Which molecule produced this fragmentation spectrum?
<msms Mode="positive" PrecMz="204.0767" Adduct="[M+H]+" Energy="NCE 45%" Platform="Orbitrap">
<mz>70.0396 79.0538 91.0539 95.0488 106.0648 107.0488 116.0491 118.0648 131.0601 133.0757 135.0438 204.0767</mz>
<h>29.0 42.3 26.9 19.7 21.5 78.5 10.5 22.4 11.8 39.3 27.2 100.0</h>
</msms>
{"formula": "C10H9N3O2", "smiles": "Cc1cc(C(=O)O)ccc1-n1cncn1", "name": "3-methyl-4-(1H-1,2,4-triazol-1-yl)benzoic acid"}
